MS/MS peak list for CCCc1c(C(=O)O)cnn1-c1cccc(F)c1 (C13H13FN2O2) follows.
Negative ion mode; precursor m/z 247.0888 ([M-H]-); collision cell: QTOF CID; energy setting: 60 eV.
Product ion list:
m/z 75.024 (16) [C6H3-], m/z 81.046 (44) [C4H5N2-], m/z 90.035 (19) [C6H4N-], m/z 90.038 (12), m/z 95.032 (4) [C6H4F-], m/z 110.041 (100), m/z 115.030 (6) [C7H3N2-], m/z 134.039 (5), m/z 173.052 (6) [C10H6FN2-].
Ion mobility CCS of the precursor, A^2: 159.3
